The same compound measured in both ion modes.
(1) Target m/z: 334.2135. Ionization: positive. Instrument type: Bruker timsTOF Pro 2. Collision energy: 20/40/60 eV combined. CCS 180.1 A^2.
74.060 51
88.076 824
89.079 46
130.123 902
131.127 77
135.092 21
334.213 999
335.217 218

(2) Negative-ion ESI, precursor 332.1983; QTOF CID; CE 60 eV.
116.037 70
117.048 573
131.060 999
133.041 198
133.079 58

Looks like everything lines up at 333.2062 from 334.2135 as [M+H]+; 333.2056 from 332.1983 as [M-H]- neutral.
Question: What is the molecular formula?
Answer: C18H27N3O3
Question: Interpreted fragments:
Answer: from the [M-H]- precursor, 133.079 C8H9N2-; 133.041 C7H5N2O-; 117.048 C7H5N2-
Question: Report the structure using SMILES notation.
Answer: CCCCN(CCO)CC(=O)N1c2ccccc2NC(=O)CC1C
Question: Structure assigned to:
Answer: 5-{2-[butyl(2-hydroxyethyl)amino]acetyl}-4-methyl-2,3,4,5-tetrahydro-1H-1,5-benzodiazepin-2-one
